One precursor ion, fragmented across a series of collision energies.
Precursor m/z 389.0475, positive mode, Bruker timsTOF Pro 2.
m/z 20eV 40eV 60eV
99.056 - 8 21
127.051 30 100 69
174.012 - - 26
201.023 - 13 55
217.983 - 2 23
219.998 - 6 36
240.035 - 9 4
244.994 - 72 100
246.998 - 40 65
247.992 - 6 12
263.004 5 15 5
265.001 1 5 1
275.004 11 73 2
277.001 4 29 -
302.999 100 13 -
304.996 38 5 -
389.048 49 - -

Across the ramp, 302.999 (C14H8ClN2O2S+) is the base peak at the low end and 244.994 (C12H6ClN2S+) at the high end.
Give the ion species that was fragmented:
[M+H]+
Fragment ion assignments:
302.999 C14H8ClN2O2S+; 275.004 C13H8ClN2OS+; 263.004 C12H8ClN2OS+; 244.994 C12H6ClN2S+; 201.023 C9H5N4S+; 174.012 C8H4N3S+; 127.051 C5H7N2O2+; 99.056 C4H7N2O+
What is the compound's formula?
C17H13ClN4O3S
What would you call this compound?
1-(2-{[5-(4-chlorophenyl)thieno[2,3-d]pyrimidin-4-yl]oxy}acetyl)imidazolidin-2-one
Output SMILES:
O=C(COc1ncnc2scc(-c3ccc(Cl)cc3)c12)N1CCNC1=O
